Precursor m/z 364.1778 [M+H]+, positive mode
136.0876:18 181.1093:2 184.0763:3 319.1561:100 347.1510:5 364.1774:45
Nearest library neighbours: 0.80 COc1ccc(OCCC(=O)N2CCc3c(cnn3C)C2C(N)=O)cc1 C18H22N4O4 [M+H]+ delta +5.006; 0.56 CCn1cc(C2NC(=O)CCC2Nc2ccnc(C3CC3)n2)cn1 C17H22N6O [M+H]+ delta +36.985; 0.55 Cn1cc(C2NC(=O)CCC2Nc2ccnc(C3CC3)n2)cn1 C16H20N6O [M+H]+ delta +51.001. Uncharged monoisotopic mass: 363.1695. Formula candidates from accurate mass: C16H30Cl2F3N (-0.6 ppm), C20H21N5O2 (+2.7 ppm), C11H28F2N5O2PS (+9.9 ppm); 55 CHNOPSFCl formulas within 10 ppm. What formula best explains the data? C20H21N5O2. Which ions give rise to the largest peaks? 347.1510 C20H19N4O2+; 319.1561 C19H19N4O+; 184.0763 C12H10NO+; 136.0876 C7H10N3+. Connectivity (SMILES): Cn1ncc2c1CCN(C(=O)CCc1cncc3ccccc13)C2C(N)=O. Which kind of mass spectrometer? Bruker timsTOF Pro 2. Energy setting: 20 eV. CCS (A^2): 186.7.
